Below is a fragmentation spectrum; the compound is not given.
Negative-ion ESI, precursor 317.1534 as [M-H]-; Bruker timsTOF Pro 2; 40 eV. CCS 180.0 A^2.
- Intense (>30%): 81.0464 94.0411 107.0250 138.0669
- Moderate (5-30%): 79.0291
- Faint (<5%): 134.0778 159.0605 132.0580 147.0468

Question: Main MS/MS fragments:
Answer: 138.0669 C6H8N3O-; 107.0250 C5H3N2O-; 94.0411 C4H4N3-; 81.0464 C4H5N2-; 79.0291 C4H3N2-
Question: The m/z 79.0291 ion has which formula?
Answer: C4H3N2-
Question: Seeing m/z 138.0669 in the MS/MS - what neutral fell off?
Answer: C9H10FN3
Question: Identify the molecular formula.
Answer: C15H19FN6O
Question: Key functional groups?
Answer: amide, pyrrolidine, pyrazole, pyrimidine
Question: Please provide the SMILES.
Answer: CN(CC1CC(F)CN1c1ccncn1)C(=O)Cc1ccn[nH]1
